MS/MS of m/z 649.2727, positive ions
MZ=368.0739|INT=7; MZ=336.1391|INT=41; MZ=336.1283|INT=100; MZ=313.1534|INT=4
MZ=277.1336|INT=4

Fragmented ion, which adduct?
[2M+Na]+
Chemical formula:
C17H19N3O3
Instrument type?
Bruker timsTOF Pro 2
CE:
40 eV
Collision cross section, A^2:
247.4
